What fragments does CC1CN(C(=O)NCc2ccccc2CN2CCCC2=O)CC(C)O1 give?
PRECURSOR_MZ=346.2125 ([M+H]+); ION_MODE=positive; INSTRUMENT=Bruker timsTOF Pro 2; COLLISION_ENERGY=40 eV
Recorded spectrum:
mass_to_charge: [98.0969,105.0703,116.1075,146.0608,187.1233,188.1076]
i: [8,100,15,4,3,26]
CCS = 187.3
